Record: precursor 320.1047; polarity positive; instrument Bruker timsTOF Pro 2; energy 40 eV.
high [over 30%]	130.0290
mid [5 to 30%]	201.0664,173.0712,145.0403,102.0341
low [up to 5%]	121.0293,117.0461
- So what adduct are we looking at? [M+H-NH3]+
- Exact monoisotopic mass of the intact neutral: 336.1222
- From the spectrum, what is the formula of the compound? C18H16N4O3
- Determine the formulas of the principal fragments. 201.0664 C11H9N2O2+, 173.0712 C10H9N2O+, 145.0403 C8H5N2O+, 130.0290 C8H4NO+, 102.0341 C7H4N+
- Any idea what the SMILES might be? CCn1nc(C(=O)Nc2ccc(C(N)=O)cc2)c2ccccc2c1=O
